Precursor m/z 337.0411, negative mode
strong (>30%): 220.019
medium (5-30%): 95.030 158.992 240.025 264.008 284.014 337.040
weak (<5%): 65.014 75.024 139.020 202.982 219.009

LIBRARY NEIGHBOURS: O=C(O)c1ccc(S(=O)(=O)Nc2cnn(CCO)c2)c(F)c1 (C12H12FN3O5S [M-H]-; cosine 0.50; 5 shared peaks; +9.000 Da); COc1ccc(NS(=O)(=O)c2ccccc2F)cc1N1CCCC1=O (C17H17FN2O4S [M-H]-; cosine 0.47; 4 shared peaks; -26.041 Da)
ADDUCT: [M-H]-
FORMULA: C13H11FN4O4S
PRECURSOR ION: C13H10FN4O4S-
FRAGMENTS: 284.014 C10H7FN3O4S-; 264.008 C10H6N3O4S-; 220.019 C9H6N3O2S-; 158.992 C6H4FO2S-; 95.030 C6H4F-
GROUPS: carboxylic acid, nitrile, sulfonamide, benzene ring, pyrazole, aryl fluoride
SMILES: c1cc(NS(=O)(=O)c2ccc(C(=O)O)cc2F)nn1CCC#N
INSTRUMENT: Bruker timsTOF Pro 2
COLLISION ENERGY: 20/40/60 eV combined
CCS: 239.2
